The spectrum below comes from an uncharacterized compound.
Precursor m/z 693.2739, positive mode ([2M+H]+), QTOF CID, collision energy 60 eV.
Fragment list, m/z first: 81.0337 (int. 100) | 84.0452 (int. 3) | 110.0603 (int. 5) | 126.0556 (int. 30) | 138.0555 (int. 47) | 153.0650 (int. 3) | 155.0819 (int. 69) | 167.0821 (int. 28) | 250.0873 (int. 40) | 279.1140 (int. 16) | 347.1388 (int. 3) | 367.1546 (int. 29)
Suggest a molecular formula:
C18H19FN2O4
Which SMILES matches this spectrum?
O=C(NCCOc1cccc(F)c1)C1CC(=O)N(Cc2ccco2)C1
Assigned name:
N-[2-(3-fluorophenoxy)ethyl]-1-[(furan-2-yl)methyl]-5-oxopyrrolidine-3-carboxamide
